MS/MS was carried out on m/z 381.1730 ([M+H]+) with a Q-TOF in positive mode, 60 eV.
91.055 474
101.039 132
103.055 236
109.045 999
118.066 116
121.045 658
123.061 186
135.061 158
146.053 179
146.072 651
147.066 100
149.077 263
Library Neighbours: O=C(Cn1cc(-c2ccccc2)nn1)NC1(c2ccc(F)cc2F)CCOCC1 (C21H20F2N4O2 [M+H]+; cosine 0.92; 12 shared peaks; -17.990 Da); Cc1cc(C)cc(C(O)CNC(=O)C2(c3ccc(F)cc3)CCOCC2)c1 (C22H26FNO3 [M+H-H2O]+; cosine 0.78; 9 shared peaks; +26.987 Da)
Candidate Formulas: C21H21FN4O2 (+2.3 ppm), C16H28O10 (-6.6 ppm), C16H30ClN2O4P (+6.7 ppm), C18H31ClFO3P (-6.9 ppm), C26H21FN2 (-8.3 ppm); 94 CHNOPSFCl formulas within 10 ppm
Formula: C21H21FN4O2
Fragments: 149.077 C10H10F+, 121.045 C8H6F+, 109.045 C7H6F+
Diagnostic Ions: 109.045 = fluorobenzyl
Smiles: O=C(Cn1cc(-c2ccccc2)nn1)NC1(c2ccc(F)cc2)CCOCC1
